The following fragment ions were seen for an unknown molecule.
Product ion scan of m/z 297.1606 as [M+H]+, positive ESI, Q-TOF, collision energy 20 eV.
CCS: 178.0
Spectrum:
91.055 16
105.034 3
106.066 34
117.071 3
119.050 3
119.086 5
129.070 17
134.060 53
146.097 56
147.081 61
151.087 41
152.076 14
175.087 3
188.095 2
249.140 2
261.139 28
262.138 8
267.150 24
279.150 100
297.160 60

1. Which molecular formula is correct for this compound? C18H20N2O2
2. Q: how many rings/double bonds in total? 10
3. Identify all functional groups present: amide; benzene ring; pyridine
4. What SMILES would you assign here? Cc1cnc(C(=O)NC2CCOC2c2ccccc2)cc1C
